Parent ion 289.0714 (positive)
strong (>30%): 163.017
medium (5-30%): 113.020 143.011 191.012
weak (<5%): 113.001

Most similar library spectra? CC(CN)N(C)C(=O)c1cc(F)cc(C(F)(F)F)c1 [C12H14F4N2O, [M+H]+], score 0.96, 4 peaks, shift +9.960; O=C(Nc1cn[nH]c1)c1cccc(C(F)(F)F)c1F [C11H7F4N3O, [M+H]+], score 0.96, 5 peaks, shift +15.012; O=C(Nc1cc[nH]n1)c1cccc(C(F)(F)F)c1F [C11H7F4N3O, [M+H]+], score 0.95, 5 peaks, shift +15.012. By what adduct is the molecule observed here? [M+H]+. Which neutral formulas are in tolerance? C8H18ClN2O5P (-0.2 ppm), C12H13FO7 (-1.4 ppm), C8H18ClFN4S2 (-1.5 ppm), C11H8F4N4O (+2.4 ppm); 51 CHNOPSFCl formulas within 10 ppm. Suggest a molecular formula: C11H8F4N4O. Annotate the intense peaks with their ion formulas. 191.012 C8H3F4O+; 163.017 C7H3F4+; 143.011 C7H2F3+. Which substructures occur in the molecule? amide, benzene ring, trifluoromethyl, aryl fluoride. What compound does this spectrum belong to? 4-fluoro-N-(5-methyl-1H-1,2,4-triazol-3-yl)-2-(trifluoromethyl)benzamide. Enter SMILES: Cc1nc(NC(=O)c2ccc(F)cc2C(F)(F)F)n[nH]1. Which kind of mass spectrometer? Bruker timsTOF Pro 2. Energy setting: 60 eV. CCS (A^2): 155.9.
